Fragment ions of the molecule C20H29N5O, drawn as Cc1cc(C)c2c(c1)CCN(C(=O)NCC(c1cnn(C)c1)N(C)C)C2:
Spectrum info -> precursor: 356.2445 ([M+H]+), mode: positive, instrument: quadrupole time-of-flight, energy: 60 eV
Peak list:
moderate:
105.0701 [C8H9+],128.0622 [C10H8+],130.0656 [C9H8N+],130.0780 [C10H10+],133.1014 [C10H13+],143.0844 [C11H11+],145.1015 [C11H13+],154.0655 [C11H8N+],188.1070 [C12H14NO+]
major:
155.0731 [C11H9N+],170.0969 [C12H12N+],173.0841 [C9H9N4+]
CCS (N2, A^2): 195.9
